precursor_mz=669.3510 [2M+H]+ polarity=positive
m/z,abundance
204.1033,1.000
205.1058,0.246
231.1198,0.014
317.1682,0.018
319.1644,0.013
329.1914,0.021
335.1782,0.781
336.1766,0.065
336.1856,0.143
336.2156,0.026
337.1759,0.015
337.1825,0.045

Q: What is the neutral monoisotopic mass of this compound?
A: 334.1715
Q: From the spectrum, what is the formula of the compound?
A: C18H26N2O2S
Q: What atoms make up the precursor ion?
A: C36H53N4O4S2+
Q: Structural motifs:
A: amide, alcohol, aniline nitrogen, thioether, benzene ring, piperidine
Q: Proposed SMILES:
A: c1cc(C(=O)N2CCSC2CCC)ccc1N1CCC(O)CC1
Q: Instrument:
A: Bruker timsTOF Pro 2
Q: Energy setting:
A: 20/40/60 eV combined
Q: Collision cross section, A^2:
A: 268.4
